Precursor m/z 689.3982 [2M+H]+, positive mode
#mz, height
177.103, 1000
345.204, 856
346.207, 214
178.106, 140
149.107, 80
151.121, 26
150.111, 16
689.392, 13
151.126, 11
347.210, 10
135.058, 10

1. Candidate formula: C17H24N6O2
2. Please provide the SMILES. [nH]1[nH]c(=O)nc1C1CCCN(C(=O)c2cnn(CCC)c2C2CC2)C1
3. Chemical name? 5-[1-(5-cyclopropyl-1-propyl-1H-pyrazole-4-carbonyl)piperidin-3-yl]-2,3-dihydro-1H-1,2,4-triazol-3-one
4. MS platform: Bruker timsTOF Pro 2
5. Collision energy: stepped 20/40/60 eV
6. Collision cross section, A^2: 248.8
